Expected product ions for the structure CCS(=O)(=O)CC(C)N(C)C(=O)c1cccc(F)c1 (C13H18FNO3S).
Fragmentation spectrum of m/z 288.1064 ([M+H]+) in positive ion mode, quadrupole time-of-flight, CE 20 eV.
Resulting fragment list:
> 30 %: 123.024 [C7H4FO+] | 5–30 %: 194.098 [C11H13FNO+], 288.107 [C13H19FNO3S+] | ≤ 5 %: 95.029 [C6H4F+], 154.067 [C8H9FNO+], 164.075 [C6H14NO2S+]
Ion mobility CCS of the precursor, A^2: 158.1
